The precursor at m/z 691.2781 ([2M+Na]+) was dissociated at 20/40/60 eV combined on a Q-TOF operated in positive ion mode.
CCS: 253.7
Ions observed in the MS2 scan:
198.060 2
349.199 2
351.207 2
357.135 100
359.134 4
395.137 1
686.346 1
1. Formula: C18H23ClN2O2
